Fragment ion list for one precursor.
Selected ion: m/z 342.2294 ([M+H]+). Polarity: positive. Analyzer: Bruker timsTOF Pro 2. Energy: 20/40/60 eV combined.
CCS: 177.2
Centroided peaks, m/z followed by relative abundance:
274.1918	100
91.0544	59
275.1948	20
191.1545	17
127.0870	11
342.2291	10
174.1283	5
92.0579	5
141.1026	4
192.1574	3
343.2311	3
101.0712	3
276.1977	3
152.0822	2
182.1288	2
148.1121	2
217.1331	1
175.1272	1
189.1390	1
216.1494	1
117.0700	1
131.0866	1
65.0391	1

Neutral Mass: 341.2216
Precursor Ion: C19H28N5O+
Fragments: 274.1918 C16H24N3O+; 191.1545 C12H19N2+; 174.1283 C12H16N+; 141.1026 C7H13N2O+; 127.0870 C6H11N2O+; 91.0544 C7H7+
Diagnostic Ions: 91.0544 = benzyl/tropylium
Formula: C19H27N5O
Rdbe: 9
Groups: tertiary amine, urea, benzene ring, piperazine, imidazole
Smiles: C1CN(C(=O)NC(C)Cn2ccnc2)C(C)CN1Cc1ccccc1
